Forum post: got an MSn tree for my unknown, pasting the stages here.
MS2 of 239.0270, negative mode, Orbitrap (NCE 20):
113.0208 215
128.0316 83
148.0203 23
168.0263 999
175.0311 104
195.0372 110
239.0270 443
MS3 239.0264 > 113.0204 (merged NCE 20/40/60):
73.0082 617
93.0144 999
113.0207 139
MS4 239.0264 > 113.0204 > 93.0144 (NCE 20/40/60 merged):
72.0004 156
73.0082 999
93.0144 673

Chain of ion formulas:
C10H5F2N2O3- -(C4H2N2O3)-> C6H3F2- -(FH)-> C6H2F-
{"adduct": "[M-H]-", "formula": "C10H6F2N2O3", "smiles": "O=C(O)c1nn(-c2ccc(F)cc2F)cc1O"}
